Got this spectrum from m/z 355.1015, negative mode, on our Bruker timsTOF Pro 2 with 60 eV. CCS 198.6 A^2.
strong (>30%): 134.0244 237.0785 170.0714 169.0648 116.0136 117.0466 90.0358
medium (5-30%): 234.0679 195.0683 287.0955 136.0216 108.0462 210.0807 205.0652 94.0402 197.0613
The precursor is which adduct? [M-H]-. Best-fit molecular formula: C18H14F2N4O2. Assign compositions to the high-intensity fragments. 197.0613 C13H9O2-; 170.0714 C10H8N3-; 134.0244 C7H4NO2-; 116.0136 C7H2NO-; 94.0402 C4H4N3-. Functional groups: amide, aniline nitrogen, benzene ring, pyrimidine. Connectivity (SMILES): O=C(Nc1cccc(OC(F)F)c1)c1ccc(Nc2ncccn2)cc1.
